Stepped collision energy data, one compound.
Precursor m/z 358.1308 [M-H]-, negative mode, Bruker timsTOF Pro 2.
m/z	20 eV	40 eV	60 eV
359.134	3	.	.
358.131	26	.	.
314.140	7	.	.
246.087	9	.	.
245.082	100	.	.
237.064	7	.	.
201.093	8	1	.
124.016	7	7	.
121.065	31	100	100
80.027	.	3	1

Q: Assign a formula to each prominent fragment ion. 121.065 C8H9O-
Top-ranked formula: C19H21NO6
Which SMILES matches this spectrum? Cc1ccc(OCc2ccc(C(=O)N3CCOCC3C(=O)O)o2)c(C)c1
